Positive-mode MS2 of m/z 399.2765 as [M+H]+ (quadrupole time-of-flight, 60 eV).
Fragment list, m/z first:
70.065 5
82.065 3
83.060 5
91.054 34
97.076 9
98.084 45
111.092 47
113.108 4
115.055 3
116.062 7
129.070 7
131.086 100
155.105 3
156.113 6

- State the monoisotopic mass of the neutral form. 398.2682
- State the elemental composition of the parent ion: C23H35N4O2+
- Key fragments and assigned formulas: 156.113 C7H14N3O+; 131.086 C10H11+; 129.070 C10H9+; 116.062 C9H8+; 111.092 C6H11N2+; 98.084 C5H10N2+; 97.076 C5H9N2+; 91.054 C7H7+
- How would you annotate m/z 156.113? C7H14N3O+
- Name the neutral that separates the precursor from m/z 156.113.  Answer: C16H21NO
- Is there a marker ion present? 91.054 = benzyl/tropylium
- State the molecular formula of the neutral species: C23H34N4O2
- IHD? 9
- Please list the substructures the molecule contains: amide; tertiary amine; benzene ring; piperidine; piperazine
- Any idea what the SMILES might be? O=C(CN1CCN(CC(=O)N2CCCCC2)CC1)NC1CCCc2ccccc21
